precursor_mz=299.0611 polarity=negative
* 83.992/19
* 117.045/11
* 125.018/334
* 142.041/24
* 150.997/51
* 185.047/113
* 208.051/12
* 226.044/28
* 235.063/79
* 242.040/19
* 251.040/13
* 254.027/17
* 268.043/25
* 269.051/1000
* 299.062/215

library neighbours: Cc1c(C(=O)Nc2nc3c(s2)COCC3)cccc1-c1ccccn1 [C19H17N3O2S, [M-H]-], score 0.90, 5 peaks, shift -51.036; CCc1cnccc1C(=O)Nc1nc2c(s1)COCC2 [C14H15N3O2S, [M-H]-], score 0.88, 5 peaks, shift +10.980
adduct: [M-H]-
formula: C14H12N4O2S
neutral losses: CH2O (formaldehyde) to 269.051
name: N-{4H,6H,7H-pyrano[4,3-d][1,3]thiazol-2-yl}-1H-indazole-7-carboxamide
smiles: s1c(NC(=O)c2cccc3cn[nH]c23)nc2c1COCC2
instrument: Bruker timsTOF Pro 2
collision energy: stepped 20/40/60 eV
ccs: 168.6
